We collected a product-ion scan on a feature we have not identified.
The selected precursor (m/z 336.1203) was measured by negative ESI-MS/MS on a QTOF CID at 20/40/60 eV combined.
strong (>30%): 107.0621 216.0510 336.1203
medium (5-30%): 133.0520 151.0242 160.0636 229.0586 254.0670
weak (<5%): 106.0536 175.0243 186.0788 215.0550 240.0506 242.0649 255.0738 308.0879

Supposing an [M-H]- ion, M works out to 336.1203 + 1.0073 = 337.1276 Da.
The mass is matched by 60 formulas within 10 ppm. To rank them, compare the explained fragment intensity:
C14H14F3N7 +3.9 ppm, 94%
C11H15F4N7O +0.5 ppm, 85%
C11H18F3N7S -6.1 ppm, 85%
C16H20FN3O2S +4.6 ppm, 78%
C13H21F2N3O3S +1.2 ppm, 73%
Chosen: C14H14F3N7. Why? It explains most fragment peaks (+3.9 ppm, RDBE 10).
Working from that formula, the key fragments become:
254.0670 C10H7F3N5-, loss of C4H6N2
216.0510 C7H5F3N5-, loss of C7H8N2
160.0636 C7H6N5-, loss of C7H7F3N2
133.0520 C6H5N4-, loss of C8H8F3N3
107.0621 C6H7N2-, loss of C8H6F3N5
Annotated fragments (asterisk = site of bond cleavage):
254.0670 *c1cc(N2CCC(*)C2)n2nc(C(F)(F)F)nc2n1
216.0510 *N(*)c1cc(C)nc2nc(C(F)(F)F)nn12
133.0520 *c1nc2nc(C)cc(*)n2n1
Output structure Cc1cc(N2CCC(c3ncc[nH]3)C2)n2nc(C(F)(F)F)nc2n1, formula C14H14F3N7.
